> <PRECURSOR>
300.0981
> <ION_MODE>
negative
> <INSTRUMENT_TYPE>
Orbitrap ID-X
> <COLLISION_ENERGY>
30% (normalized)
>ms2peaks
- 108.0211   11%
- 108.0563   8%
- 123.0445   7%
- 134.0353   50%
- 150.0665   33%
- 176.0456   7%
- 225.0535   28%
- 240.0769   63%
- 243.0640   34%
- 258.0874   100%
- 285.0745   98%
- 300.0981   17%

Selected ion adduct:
[M-H]-
Candidate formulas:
C9H16N7O3P (+0.5 ppm), C16H16FN3S (+1.6 ppm), C15H15N3O4 (-2.9 ppm), C14H18F2NO2P (+3.5 ppm); 17 CHNOPSFCl formulas within 5 ppm
Identify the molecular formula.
C15H15N3O4
Looking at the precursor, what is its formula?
C15H14N3O4-
Can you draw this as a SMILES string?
COc1ccc(Oc2ncccc2NC(C)=O)c(C(N)=O)c1
